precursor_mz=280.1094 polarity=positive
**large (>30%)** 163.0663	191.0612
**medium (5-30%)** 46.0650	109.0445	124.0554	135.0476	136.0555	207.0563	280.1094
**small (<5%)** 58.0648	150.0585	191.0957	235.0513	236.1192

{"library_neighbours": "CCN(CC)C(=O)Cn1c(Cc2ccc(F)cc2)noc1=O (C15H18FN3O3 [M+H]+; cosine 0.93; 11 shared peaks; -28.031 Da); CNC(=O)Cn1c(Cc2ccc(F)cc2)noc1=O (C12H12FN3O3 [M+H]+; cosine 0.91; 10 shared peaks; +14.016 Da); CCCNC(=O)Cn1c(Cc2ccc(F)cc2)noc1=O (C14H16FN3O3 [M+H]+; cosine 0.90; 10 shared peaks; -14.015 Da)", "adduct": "[M+H]+", "candidate_formulas": "C13H14FN3O3 (+0.7 ppm), C14H18NO3P (-1.1 ppm), C10H19Cl2N5 (+1.3 ppm), C15H18ClNO2 (-1.7 ppm), C10H15F2N3O4 (-3.4 ppm); 14 CHNOPSFCl formulas within 5 ppm", "formula": "C13H14FN3O3", "diagnostic_ions": "109.0445 = fluorobenzyl", "smiles": "CN(C)C(=O)Cn1c(Cc2ccc(F)cc2)noc1=O", "instrument": "Orbitrap ID-X", "collision_energy": "NCE 20"}
